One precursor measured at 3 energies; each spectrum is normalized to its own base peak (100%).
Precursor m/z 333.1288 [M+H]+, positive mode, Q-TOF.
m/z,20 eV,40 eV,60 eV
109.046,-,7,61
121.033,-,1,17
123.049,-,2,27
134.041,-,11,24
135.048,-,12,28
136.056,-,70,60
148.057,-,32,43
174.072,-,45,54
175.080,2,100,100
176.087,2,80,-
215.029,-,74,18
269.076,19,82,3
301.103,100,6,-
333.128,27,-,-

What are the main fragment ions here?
301.103 C13H18FN2O3S+, 269.076 C12H14FN2O2S+, 215.029 C8H8FN2O2S+, 176.087 C11H11FN+, 174.072 C11H9FN+, 148.057 C9H7FN+, 136.056 C8H7FN+, 109.046 C7H6F+
Formula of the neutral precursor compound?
C14H21FN2O4S
Which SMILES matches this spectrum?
CNS(=O)(=O)c1ccc(N2CC(OC)CC2COC)c(F)c1
